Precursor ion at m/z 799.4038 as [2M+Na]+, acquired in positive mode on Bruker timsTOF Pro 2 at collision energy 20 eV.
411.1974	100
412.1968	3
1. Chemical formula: C21H26F2N4O
2. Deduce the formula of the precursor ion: C42H52F4N8NaO2+
3. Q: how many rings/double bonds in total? 10
